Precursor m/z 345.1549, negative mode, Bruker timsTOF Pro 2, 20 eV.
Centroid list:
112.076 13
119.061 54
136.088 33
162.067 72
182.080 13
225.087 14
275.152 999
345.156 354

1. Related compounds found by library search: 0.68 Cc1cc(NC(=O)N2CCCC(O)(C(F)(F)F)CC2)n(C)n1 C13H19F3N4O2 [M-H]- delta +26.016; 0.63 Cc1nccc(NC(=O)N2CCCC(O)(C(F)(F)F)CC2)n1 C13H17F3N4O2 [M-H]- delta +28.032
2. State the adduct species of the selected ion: [M-H]-
3. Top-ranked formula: C15H21F3N4O2
4. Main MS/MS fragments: 275.152 C14H19N4O2-; 162.067 C8H8N3O-; 136.088 C7H10N3-; 119.061 C7H7N2-
5. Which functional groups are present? alcohol; urea; pyrazole; trifluoromethyl
6. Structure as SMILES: O=C(NC1CCCc2cn[nH]c21)N1CCCC(O)(C(F)(F)F)CC1
